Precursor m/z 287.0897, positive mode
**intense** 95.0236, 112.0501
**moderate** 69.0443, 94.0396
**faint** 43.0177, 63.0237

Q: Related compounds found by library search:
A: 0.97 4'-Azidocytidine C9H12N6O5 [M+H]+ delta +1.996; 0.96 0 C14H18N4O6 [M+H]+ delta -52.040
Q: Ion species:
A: [M+H]+
Q: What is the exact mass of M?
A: 286.0826
Q: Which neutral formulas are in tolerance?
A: C9H11FN6O4 (-0.6 ppm), C10H15N4O4P (-2.3 ppm), C8H18N2O7S (-3.7 ppm); 21 CHNOPSFCl formulas within 5 ppm
Q: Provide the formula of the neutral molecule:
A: C9H11FN6O4
Q: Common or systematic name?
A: Azvudine
Q: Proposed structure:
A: C(O)C1(N=[N+]=[N-])OC(n2ccc(N)nc2=O)C(F)C1O
Q: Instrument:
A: Orbitrap ID-X
Q: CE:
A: NCE 60
